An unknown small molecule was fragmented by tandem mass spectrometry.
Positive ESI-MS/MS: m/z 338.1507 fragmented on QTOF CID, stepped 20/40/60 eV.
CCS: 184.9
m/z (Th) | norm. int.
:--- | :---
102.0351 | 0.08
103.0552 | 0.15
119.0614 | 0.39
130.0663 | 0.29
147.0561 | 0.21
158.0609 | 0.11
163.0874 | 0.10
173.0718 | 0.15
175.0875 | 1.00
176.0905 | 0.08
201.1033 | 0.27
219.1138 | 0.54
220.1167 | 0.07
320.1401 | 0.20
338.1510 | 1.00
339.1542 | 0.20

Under [M+H]+, neutral M equals 338.1507 - 1.0073 = 337.1434 Da.
Neutral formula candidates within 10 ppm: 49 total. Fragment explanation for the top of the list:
C19H19N3O3 +2.3 ppm, 91%
C13H20N7O2P +5.4 ppm, 93%
C12H16FN9O2 +6.9 ppm, 93%
Coverage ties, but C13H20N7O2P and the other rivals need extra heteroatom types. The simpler C19H19N3O3 is right (+2.3 ppm; RDBE 12).
Product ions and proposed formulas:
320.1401 C19H18N3O2+, loss of water (H2O)
219.1138 C12H15N2O2+, loss of C7H5NO
201.1033 C12H13N2O+, loss of C7H7NO2
175.0875 C10H11N2O+, loss of C9H9NO2
147.0561 C8H7N2O+, loss of C11H13NO2
130.0663 C9H8N+, loss of C10H12N2O3
119.0614 C7H7N2+, loss of C12H13NO3
Interpreted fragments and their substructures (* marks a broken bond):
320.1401 *C(COc1ccc(C#N)cc1)Cn1c(=O)n(CC)c2ccccc21
219.1138 *CC(O)Cn1c(=O)n(CC)c2ccccc21
201.1033 *CC(*)Cn1c(=O)n(CC)c2ccccc21
175.0875 *Cn1c(=O)n(CC)c2ccccc21
Verdict: 4-[3-(3-ethyl-2-oxo-2,3-dihydro-1H-1,3-benzodiazol-1-yl)-2-hydroxypropoxy]benzonitrile, formula C19H19N3O3, SMILES n1(CC(O)COc2ccc(C#N)cc2)c(=O)n(CC)c2ccccc21.
